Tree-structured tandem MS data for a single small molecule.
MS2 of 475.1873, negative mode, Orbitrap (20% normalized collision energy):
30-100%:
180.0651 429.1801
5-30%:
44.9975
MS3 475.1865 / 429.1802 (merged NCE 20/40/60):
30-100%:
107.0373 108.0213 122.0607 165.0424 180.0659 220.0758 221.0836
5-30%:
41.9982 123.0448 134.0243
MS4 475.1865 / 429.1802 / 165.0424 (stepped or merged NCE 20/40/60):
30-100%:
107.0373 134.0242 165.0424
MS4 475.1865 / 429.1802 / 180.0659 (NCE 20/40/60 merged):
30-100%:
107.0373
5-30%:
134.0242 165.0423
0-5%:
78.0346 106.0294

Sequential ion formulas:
C27H27N2O6-, minus CH2O2 gives C26H25N2O4-, minus C18H18NO gives C8H7NO3-
C27H27N2O6-, minus CH2O2 gives C26H25N2O4-, minus C17H15NO gives C9H10NO3-
{"adduct": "[M+HCOO]-", "formula": "C26H26N2O4", "name": "N-[2-(1H-indol-3-yl)-2-(4-methoxyphenyl)ethyl]-2-(4-methoxyphenoxy)acetamide", "smiles": "COc1ccc(OCC(=O)NCC(c2ccc(OC)cc2)c2c[nH]c3ccccc23)cc1"}
